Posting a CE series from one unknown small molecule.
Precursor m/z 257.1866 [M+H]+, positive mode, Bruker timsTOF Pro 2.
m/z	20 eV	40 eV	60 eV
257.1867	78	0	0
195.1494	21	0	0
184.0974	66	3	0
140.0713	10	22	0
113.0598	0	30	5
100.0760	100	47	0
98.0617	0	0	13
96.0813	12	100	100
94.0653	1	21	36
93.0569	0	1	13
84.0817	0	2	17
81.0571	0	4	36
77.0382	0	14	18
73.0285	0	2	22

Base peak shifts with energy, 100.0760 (C5H10NO+) first, then 96.0813 (C6H10N+) at the top of the ramp.
1. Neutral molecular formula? C13H24N2O3
2. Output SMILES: CC(C)N(C)C(=O)N1CCC2(CC1)COCCO2
